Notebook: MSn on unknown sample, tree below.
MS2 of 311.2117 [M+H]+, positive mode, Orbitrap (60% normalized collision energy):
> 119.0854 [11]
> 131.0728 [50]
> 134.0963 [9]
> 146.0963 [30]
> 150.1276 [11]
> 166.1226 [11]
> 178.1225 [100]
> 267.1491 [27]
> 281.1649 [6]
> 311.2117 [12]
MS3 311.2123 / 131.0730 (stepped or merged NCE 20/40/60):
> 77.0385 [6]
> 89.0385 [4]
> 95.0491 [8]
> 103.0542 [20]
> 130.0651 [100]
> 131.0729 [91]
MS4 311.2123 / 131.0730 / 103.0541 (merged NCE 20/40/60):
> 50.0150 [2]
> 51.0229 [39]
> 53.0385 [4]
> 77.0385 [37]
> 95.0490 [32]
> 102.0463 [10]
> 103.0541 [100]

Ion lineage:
C20H27N2O+, minus C11H18NO gives C9H9N+, minus CH2N gives C8H7+
Question: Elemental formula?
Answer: C20H26N2O
Question: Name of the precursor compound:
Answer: 5-(diethylamino)-2-[(mesitylimino)methyl]phenol
Question: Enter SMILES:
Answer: c1c(N(CC)CC)ccc(C=Nc2c(C)cc(C)cc2C)c1O
